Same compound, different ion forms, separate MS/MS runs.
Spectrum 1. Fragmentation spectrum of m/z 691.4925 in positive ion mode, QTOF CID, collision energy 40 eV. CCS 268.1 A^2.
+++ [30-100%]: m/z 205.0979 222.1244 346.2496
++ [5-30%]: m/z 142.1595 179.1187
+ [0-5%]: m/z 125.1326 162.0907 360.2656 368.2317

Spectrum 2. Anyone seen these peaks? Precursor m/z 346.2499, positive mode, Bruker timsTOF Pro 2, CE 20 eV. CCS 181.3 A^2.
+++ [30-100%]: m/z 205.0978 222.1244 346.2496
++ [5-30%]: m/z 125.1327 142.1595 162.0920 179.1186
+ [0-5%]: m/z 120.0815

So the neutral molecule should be 345.2426 from 691.4925 as [2M+H]+, 345.2426 from 346.2499 as [M+H]+.
1. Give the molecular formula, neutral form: C20H31N3O2
2. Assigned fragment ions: from the [M+H]+ precursor, 222.1244 C11H16N3O2+; 205.0978 C11H13N2O2+; 179.1186 C10H15N2O+; 162.0920 C10H12NO+; 142.1595 C9H20N+
3. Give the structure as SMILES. CC(=O)Nc1ccc(CCNC(=O)NC2CCC(C)(C)CC2C)cc1
